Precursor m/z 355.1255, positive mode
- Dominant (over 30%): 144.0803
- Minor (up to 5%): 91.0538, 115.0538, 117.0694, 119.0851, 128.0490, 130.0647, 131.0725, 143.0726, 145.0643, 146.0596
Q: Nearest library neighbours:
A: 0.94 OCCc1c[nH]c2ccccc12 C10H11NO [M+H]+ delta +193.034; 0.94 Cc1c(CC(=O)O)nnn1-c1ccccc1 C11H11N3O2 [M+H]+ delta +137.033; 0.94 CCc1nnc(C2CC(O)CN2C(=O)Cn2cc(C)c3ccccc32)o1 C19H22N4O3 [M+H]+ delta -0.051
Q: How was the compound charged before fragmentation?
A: [M+H]+
Q: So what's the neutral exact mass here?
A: 354.1191
Q: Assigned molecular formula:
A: C17H17F3N2O3
Q: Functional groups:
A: carboxylic acid, amide, benzene ring, indole, pyrrolidine, trifluoromethyl
Q: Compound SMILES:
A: Cc1cc2ccccc2n1CC(=O)N1CCC(C(=O)O)(C(F)(F)F)C1
Q: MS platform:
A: Orbitrap ID-X
Q: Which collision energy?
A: NCE 60%
